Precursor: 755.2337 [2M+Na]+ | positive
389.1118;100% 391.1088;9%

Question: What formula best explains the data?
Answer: C18H20F2N2O2S
Question: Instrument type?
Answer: Bruker timsTOF Pro 2
Question: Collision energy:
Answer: 40 eV
Question: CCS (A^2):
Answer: 259.0
